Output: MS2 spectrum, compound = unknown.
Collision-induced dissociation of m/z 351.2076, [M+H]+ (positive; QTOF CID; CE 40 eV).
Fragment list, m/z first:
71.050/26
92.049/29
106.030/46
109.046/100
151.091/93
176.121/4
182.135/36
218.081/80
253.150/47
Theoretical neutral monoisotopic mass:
350.2006
Can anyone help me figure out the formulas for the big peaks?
182.135 C11H17FN+, 151.091 C10H12F+, 109.046 C7H6F+, 92.049 C6H6N+, 71.050 C4H7O+
What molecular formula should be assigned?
C19H27FN2O3
Can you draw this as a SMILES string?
CC(C)C(c1ccc(F)cc1)N(C)C(=O)CN1CCCCC(O)C1=O
